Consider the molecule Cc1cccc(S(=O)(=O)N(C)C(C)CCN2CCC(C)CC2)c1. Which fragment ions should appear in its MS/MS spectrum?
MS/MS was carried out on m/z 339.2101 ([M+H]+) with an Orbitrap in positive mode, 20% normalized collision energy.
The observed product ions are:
[339.210, 100] C18H31N2O2S+; [154.159, 4] C10H20N+; [112.112, 10] C7H14N+
